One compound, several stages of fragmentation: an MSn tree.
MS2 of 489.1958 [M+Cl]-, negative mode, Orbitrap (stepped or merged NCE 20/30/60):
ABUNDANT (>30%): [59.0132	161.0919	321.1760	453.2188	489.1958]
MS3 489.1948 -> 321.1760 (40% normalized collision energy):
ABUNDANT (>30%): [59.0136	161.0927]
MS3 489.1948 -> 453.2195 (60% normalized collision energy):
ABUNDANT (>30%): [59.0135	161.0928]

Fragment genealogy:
C17H34ClN4O10- -(C5H9ClO4)-> C12H25N4O6-
C17H34ClN4O10- -(ClH)-> C17H33N4O10-
- what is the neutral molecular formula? C17H34N4O10
- Ontology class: Organic oxygen compounds > Organooxygen compounds > Carbohydrates and carbohydrate conjugates
- Best-matching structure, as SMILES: NCC1OC(OC2C(N)CC(N)C(O)C2OC2OC(CO)C(O)C2O)C(N)C(O)C1O
- What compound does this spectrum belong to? ribostamycin
